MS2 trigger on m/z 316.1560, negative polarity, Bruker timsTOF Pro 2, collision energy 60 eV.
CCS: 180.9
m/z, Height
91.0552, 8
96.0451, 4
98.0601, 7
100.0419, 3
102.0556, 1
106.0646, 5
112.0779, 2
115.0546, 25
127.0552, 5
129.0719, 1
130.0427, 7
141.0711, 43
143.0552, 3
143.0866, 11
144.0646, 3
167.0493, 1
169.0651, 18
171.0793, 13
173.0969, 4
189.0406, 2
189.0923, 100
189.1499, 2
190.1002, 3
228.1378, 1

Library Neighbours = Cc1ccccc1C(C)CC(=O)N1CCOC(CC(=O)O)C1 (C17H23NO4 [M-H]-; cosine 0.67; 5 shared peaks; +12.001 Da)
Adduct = [M-H]-
Neutral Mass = 317.1627
Formula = C18H23NO4
Precursor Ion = C18H22NO4-
Fragments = 189.0923 C12H13O2-; 169.0651 C12H9O-; 143.0866 C11H11-; 141.0711 C11H9-; 127.0552 C10H7-; 115.0546 C9H7-; 98.0601 C5H8NO-; 91.0552 C7H7-
Smiles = O=C(O)CC1CN(C(=O)CC2CCc3ccccc3C2)CCO1
